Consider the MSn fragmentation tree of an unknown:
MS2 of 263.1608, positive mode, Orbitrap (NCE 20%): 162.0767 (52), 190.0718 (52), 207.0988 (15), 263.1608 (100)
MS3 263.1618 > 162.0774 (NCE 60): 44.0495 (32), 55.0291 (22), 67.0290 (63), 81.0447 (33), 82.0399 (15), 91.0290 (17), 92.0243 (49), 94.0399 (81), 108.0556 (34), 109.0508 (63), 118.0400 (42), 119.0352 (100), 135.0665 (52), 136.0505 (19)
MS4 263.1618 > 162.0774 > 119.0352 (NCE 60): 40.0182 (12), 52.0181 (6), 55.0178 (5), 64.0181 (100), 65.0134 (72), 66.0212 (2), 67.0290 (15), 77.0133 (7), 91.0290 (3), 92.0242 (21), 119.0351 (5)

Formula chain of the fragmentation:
C12H19N6O+ -(C5H11NO)-> C7H8N5+ -(C2H5N)-> C5H3N4+
Name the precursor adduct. [M+H]+. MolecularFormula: C12H18N6O. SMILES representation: CC(Nc1ncnc2nc[nH]c12)C(=O)NC(C)(C)C. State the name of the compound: N-tert-butyl-2-[(7H-purin-6-yl)amino]propanamide.
